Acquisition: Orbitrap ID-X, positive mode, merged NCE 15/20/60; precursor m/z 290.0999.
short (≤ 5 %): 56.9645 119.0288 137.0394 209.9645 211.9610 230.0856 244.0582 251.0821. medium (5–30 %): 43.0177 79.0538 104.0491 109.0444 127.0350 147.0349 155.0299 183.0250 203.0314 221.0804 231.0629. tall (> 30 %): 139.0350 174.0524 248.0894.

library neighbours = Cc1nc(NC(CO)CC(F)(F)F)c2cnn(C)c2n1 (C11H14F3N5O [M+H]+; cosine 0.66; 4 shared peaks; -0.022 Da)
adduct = [M+H]+
formula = C13H14F3NO3
smiles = c1ccccc1C(NC(C)=O)(C(=O)OCC)C(F)(F)F
